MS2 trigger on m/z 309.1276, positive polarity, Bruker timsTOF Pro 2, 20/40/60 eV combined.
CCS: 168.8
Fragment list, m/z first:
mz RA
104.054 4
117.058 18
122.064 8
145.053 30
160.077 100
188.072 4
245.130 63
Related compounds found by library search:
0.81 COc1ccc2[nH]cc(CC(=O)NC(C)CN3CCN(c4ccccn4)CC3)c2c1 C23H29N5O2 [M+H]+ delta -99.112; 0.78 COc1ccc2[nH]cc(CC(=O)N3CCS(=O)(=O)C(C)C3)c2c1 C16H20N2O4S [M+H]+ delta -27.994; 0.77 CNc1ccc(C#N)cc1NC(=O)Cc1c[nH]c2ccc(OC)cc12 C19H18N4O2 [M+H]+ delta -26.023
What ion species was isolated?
[M+H]+
Exact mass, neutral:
308.1195
Neutral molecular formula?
C15H20N2O3S
What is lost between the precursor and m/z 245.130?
CH4OS
Structure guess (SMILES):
COc1ccc2[nH]cc(CC(=O)NC(C)CS(C)=O)c2c1
